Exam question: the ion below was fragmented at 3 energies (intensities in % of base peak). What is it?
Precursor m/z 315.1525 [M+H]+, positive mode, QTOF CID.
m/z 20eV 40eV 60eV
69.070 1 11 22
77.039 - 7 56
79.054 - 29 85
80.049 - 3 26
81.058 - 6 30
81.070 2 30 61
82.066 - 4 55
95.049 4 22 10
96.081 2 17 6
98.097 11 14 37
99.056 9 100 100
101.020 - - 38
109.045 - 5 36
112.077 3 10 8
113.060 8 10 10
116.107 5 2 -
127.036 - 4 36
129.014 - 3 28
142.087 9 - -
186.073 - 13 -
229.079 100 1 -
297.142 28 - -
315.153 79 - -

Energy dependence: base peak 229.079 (C10H11F2N2O2+) at low CE -> 99.056 (C4H7N2O+) at high CE.
fragments	297.142 C15H19F2N2O2+, 229.079 C10H11F2N2O2+, 129.014 C6H3F2O+, 127.036 C7H5F2+, 113.060 C6H9O2+, 112.077 C6H10NO+, 109.045 C7H6F+, 101.020 C5H3F2+
formula	C15H20F2N2O3
smiles	CC(C)(O)C1CN(C(=O)NCCOc2ccc(F)cc2F)C1
